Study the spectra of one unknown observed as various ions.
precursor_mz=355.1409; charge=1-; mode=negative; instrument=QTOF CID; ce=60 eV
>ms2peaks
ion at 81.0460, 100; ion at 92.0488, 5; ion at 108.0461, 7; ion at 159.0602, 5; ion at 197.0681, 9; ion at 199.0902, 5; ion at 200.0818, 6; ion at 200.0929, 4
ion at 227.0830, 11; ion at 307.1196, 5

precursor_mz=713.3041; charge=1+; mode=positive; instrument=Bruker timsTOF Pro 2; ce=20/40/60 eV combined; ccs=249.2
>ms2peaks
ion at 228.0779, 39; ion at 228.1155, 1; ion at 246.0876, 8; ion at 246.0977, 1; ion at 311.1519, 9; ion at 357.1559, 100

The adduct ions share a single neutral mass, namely 356.1482 from 355.1409 as [M-H]-; 356.1484 from 713.3041 as [2M+H]+.
Molecular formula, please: C18H20N4O4
Fragment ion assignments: from the [2M+H]+ precursor, 357.1559 C18H21N4O4+, 311.1519 C17H19N4O2+, 228.0779 C12H10N3O2+
Structure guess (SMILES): Cn1cncc1C(=O)Nc1cccc(C(=O)N2CCCCC2C(=O)O)c1
